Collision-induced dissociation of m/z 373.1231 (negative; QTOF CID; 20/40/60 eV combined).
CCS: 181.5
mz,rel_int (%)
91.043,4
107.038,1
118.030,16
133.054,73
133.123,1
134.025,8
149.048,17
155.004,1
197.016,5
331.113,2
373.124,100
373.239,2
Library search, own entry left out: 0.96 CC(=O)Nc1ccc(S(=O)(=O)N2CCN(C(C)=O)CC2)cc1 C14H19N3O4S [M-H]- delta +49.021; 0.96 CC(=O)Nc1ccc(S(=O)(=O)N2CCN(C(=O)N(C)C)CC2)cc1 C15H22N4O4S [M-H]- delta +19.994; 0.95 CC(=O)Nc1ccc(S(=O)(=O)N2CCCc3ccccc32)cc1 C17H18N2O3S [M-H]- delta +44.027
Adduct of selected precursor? [M-H]-
Neutral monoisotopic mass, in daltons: 374.1300
Determine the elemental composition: C19H22N2O4S
Fragment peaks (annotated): 133.054 C8H7NO-; 118.030 C7H4NO-; 91.043 C6H5N-
Enter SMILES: COc1ccc(C2CCN(S(=O)(=O)c3ccc(NC(C)=O)cc3)C2)cc1
Q: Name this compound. N-(4-{[3-(4-methoxyphenyl)pyrrolidin-1-yl]sulfonyl}phenyl)acetamide
